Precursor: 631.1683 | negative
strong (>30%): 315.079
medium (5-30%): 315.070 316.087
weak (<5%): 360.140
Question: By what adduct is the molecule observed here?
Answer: [2M-H]-
Question: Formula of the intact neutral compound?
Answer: C13H17FN2O4S
Question: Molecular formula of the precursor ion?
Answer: C26H33F2N4O8S2-
Question: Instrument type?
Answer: Bruker timsTOF Pro 2
Question: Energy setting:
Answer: 20 eV
Question: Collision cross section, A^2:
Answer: 240.4
